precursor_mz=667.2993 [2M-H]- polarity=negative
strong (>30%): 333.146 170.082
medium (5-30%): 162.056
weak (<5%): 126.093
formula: C17H22N2O5
fragments: 333.146 C17H21N2O5-; 170.082 C8H12NO3-; 162.056 C9H8NO2-; 126.093 C7H12NO-
smiles: CC1Oc2ccccc2N(CCC(=O)NC(C(=O)O)C(C)C)C1=O
name: 3-methyl-2-[3-(2-methyl-3-oxo-3,4-dihydro-2H-1,4-benzoxazin-4-yl)propanamido]butanoic acid
instrument: Bruker timsTOF Pro 2
collision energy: stepped 20/40/60 eV
ccs: 245.4
